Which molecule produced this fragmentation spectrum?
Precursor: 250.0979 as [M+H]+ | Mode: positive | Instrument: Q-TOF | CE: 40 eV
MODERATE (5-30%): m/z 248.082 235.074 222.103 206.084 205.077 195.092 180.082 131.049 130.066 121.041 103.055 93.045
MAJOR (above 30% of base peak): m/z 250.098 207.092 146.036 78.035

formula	C15H11N3O
smiles	O=c1[nH]c(C=Cc2ccccc2)nc2cnccc12
